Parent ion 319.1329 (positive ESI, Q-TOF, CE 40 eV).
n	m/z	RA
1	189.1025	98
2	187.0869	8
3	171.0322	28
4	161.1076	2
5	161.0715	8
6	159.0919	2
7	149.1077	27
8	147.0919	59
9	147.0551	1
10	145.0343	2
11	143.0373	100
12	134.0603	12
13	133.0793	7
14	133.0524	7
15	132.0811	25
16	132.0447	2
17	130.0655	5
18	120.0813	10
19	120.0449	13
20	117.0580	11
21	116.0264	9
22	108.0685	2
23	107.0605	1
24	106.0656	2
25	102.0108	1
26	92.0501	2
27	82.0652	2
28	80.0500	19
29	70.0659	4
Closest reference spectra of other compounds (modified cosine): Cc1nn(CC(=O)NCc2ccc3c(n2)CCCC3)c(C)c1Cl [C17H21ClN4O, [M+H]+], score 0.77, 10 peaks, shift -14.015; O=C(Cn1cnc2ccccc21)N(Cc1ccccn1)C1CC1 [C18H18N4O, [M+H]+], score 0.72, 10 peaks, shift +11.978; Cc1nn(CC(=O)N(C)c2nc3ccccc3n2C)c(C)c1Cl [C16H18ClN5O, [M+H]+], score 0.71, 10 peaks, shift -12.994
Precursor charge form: [M+H]+
Which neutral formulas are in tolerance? C13H19F5O3 (+0.6 ppm), C16H19ClN4O (+2.8 ppm), C18H19FO4 (-3.5 ppm), C10H20F2N2O7 (+5.6 ppm), C13H19FN2O6 (+9.1 ppm); 55 CHNOPSFCl formulas within 10 ppm
Neutral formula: C16H19ClN4O
PRECURSOR_FORMULA: C16H20ClN4O+
Propose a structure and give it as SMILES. Cc1nn(CC(=O)N2CCCC2c2ccccn2)c(C)c1Cl
